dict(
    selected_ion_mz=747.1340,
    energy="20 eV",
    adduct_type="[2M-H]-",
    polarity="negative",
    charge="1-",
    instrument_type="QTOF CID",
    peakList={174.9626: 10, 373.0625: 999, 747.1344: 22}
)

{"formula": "C15H19ClN2O5S", "precursor_ion": "C30H37Cl2N4O10S2-", "rdbe": "7", "name": "2-[2-(4-chlorobenzenesulfonamido)propanamido]hex-5-enoic acid", "smiles": "C=CCCC(NC(=O)C(C)NS(=O)(=O)c1ccc(Cl)cc1)C(=O)O"}
